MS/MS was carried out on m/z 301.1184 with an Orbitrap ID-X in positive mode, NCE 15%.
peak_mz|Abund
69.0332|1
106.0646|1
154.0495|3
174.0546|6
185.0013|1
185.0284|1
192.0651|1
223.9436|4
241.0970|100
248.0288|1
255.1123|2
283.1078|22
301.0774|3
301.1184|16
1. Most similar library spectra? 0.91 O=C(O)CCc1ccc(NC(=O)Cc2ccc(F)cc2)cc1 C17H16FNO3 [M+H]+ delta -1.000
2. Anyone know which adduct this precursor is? [M+H]+
3. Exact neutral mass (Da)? 300.1110
4. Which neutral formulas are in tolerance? C16H16N2O4 (+0.4 ppm), C9H22ClN4O3P (-2.3 ppm), C12H20F3O3P (+3.0 ppm), C11H25ClN2OS2 (+4.8 ppm), C13H23ClF2OS (-5.0 ppm); 22 CHNOPSFCl formulas within 5 ppm
5. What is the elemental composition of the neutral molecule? C16H16N2O4
6. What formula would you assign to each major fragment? 283.1078 C16H15N2O3+, 241.0970 C14H13N2O2+, 174.0546 C10H8NO2+
7. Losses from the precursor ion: H2O (water) to 283.1078; C2H4O2 (acetic acid) to 241.0970
8. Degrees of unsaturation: 10
9. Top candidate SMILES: c1cc(CCC(=O)O)ccc1NC(=O)c1cc(C2CC2)on1
